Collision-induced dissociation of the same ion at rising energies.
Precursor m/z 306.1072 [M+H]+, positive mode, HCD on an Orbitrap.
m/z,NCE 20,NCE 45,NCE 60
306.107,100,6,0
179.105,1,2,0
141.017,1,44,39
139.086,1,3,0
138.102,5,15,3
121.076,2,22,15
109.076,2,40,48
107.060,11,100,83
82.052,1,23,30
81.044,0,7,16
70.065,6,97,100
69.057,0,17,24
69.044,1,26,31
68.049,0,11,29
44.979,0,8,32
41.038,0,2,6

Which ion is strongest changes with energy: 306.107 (C15H17FN3OS+) at the low end, 70.065 (C4H8N+) at the high end.
Question: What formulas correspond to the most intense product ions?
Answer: 141.017 C7H6FS+; 138.102 C7H12N3+; 121.076 C7H9N2+; 109.076 C6H9N2+; 107.060 C6H7N2+; 82.052 C4H6N2+; 81.044 C4H5N2+; 70.065 C4H8N+
Question: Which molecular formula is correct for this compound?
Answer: C15H16FN3OS
Question: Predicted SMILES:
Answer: O=C(CSc1ccc(F)cc1)N1CC(Cn2ccnc2)C1
